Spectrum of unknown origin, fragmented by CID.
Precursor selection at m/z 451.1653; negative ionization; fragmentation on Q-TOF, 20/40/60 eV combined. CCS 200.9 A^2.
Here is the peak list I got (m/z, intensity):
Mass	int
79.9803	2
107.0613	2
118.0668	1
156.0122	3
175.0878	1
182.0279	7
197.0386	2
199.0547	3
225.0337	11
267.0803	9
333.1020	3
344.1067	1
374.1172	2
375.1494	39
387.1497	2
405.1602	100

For [M+HCOO]- the neutral molecule weighs 451.1653 - 44.9982 = 406.1671.
139 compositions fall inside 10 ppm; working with C19H26N4O4S (-0.9 ppm; RDBE 9).
Top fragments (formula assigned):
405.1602 C19H25N4O4S-, loss of formic acid from the adduct (CH2O2)
375.1494 C18H23N4O3S-, loss of C2H4O3
267.0803 C12H15N2O3S-, loss of C8H12N2O3
225.0337 C9H9N2O3S-, loss of C11H18N2O3
199.0547 C8H11N2O2S-, loss of C12H16N2O4
182.0279 C8H8NO2S-, loss of C12H19N3O4
Substructure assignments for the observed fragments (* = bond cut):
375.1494 *CC(C(=O)NC(C)c1cccc(S(N)(=O)=O)c1)C(*)c1ccnn1C(C)C
267.0803 *CCC(*)C(=O)NC(C)c1cccc(S(N)(=O)=O)c1
225.0337 *C(=O)NC(C)c1cccc(S(N)(=O)=O)c1
199.0547 *NC(C)c1cccc(S(N)(=O)=O)c1
Output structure C(=O)(NC(C)c1cccc(S(N)(=O)=O)c1)C1CCOC1c1ccnn1C(C)C, formula C19H26N4O4S.
